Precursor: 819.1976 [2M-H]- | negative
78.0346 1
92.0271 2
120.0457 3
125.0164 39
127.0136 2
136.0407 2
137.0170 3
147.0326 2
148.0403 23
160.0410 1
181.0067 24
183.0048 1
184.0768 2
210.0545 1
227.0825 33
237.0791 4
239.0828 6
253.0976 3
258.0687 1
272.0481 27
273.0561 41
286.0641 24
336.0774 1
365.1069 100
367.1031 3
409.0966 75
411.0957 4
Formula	C22H19ClN2O4
Groups	carboxylic acid; amide; benzene ring; pyridine; aryl chloride
Smiles	c1ccc(Cl)cc1CC(NC(=O)c1cccc(OCc2cccnc2)c1)C(=O)O
Instrument	Bruker timsTOF Pro 2
Collision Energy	60 eV
Ccs	271.5
